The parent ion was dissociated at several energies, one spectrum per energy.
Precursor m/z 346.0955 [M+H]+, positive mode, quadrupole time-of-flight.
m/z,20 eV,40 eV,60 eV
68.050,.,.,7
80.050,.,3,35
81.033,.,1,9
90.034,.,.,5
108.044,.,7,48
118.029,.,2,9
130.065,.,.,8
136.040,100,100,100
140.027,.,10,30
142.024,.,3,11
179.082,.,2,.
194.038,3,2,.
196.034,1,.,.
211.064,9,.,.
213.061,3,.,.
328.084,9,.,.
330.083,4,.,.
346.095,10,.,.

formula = C17H16ClN3O3
smiles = Cc1cc(=O)[nH]cc1C(=O)NC1CCN(c2ccccc2Cl)C1=O
